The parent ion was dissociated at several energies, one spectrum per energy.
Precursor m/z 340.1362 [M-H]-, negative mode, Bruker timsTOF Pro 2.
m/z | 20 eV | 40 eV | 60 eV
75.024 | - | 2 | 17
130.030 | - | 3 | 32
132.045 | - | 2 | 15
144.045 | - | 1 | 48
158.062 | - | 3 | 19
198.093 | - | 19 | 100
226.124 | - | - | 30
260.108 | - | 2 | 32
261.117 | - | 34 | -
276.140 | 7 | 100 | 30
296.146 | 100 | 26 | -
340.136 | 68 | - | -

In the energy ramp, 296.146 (C19H19FNO-) starts as the base peak and 198.093 (C13H12NO-) ends as it.
What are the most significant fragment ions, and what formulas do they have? 296.146 C19H19FNO-; 276.140 C19H18NO-; 260.108 C18H14NO-; 198.093 C13H12NO-; 158.062 C10H8NO-; 144.045 C9H6NO-; 132.045 C8H6NO-; 130.030 C8H4NO-
Which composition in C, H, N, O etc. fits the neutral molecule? C20H20FNO3
Please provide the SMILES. CC1(c2ccccc2)CCCN(C(=O)c2ccc(C(=O)O)cc2F)C1
